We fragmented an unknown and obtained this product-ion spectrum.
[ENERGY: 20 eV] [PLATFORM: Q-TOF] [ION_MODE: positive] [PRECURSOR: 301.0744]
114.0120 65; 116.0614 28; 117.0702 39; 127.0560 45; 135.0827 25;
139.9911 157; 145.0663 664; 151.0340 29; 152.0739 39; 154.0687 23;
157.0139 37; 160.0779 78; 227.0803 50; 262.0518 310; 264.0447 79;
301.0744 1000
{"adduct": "[M+H]+", "neutral_mass": "300.0666", "precursor_ion": "C16H14ClN2O2+", "fragments": "262.0518 C13H11ClN2O2+; 160.0779 C10H10NO+; 145.0663 C10H9O+; 139.9911 C6H3ClNO+; 114.0120 C5H5ClN+", "formula": "C16H13ClN2O2", "rdbe": "11", "groups": "amide; benzene ring; pyridine; aryl chloride; alkyne", "smiles": "C#CCOc1cccc(CNC(=O)c2ccncc2Cl)c1"}
